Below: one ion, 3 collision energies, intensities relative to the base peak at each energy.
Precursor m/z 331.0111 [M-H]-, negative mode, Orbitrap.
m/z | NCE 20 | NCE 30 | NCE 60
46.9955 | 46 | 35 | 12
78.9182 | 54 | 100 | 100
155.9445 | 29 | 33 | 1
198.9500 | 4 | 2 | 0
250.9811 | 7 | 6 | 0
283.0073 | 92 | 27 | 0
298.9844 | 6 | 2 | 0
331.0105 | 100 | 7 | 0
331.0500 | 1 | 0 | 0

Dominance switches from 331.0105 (C12H16BrN2O2S-) to 78.9182 (Br-) across the collision energy range.
Question: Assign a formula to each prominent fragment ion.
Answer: 283.0073 C11H12BrN2O2-, 155.9445 C5H3BrN-, 78.9182 Br-, 46.9955 CH3S-
Question: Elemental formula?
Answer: C12H17BrN2O2S
Question: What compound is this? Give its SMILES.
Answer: COC(CCSC)CNC(=O)c1cncc(Br)c1
